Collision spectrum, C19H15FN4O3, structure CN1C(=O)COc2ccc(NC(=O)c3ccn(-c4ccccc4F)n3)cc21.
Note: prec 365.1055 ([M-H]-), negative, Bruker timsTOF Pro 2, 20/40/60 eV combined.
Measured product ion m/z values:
mz,intensity,formula
141.046,100,C9H5N2-
365.106,75,C19H14FN4O3-
161.052,51,C9H6FN2-
110.041,15,
308.085,2,C17H11FN3O2-
CCS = 193.7
